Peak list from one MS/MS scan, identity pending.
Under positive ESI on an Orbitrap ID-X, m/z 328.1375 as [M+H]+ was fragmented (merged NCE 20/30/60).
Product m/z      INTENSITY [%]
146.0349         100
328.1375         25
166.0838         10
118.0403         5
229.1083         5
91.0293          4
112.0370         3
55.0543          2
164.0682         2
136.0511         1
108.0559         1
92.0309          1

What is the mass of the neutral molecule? 327.1307. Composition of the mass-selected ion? C14H17F3N5O+. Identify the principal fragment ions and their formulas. 166.0838 C7H11F3N+; 146.0349 C7H4N3O+; 118.0403 C6H4N3+. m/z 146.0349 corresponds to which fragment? C7H4N3O+. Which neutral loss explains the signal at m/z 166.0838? C7H6N4O. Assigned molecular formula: C14H16F3N5O. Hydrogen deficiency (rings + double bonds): 8. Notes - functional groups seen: amide; tertiary amine; piperidine; pyrazole; trifluoromethyl. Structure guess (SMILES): O=C(NC1CCN(CC(F)(F)F)CC1)c1cnn2ccncc12. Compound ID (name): N-[1-(2,2,2-trifluoroethyl)piperidin-4-yl]pyrazolo[1,5-a]pyrazine-3-carboxamide.
